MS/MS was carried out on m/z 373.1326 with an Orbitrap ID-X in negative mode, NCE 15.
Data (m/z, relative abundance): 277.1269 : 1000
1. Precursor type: [M+Cl]-
2. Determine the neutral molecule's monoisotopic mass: 338.1630
3. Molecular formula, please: C20H22N2O3
